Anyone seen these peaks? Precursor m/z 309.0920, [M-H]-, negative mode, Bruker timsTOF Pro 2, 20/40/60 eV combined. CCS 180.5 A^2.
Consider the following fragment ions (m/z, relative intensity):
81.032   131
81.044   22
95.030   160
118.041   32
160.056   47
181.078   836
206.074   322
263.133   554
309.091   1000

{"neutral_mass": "310.0997", "precursor_ion": "C14H15ClFN4O-", "fragments": "160.056 C10H7FN-, 118.041 C6H4N3-, 95.030 C6H4F-", "formula": "C14H16ClFN4O", "rdbe": "8", "groups": "methoxy; tertiary amine; benzene ring; pyrrolidine; aryl fluoride; aryl chloride", "smiles": "COC1CC(c2ncn[nH]2)N(Cc2ccc(F)cc2Cl)C1"}
